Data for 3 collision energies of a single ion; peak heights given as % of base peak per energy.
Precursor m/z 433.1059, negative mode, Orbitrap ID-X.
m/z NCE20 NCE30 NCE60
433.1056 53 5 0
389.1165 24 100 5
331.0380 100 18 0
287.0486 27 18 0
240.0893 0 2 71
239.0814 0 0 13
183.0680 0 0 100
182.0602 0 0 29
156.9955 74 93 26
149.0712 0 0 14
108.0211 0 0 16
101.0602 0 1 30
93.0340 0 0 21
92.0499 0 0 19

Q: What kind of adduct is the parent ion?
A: [M-H]-
Q: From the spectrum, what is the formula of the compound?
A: C20H22N2O7S
Q: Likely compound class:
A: Benzoic acids and derivatives
Q: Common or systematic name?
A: Sivelestat
Q: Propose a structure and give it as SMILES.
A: CC(C)(C)C(=O)Oc1ccc(S(=O)(=O)Nc2ccccc2C(=O)NCC(=O)O)cc1
